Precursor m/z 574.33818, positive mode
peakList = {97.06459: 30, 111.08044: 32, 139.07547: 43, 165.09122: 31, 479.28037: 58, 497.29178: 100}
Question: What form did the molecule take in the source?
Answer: [M+NH4]+
Question: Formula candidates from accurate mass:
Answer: C32H44O8 (+1.3 ppm), C25H42ClFN8O3 (-1.6 ppm), C23H41ClF4N8O (+2.8 ppm), C27H45ClN4O6 (+2.9 ppm), C36H39F3N2 (-3.9 ppm); 131 CHNOPSFCl formulas within 5 ppm
Question: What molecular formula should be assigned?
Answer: C32H44O8
Question: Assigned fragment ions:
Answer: 497.29178 C30H41O6+; 479.28037 C30H39O5+; 139.07547 C8H11O2+
Question: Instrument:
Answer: Orbitrap ID-X
Question: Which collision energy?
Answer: NCE 20
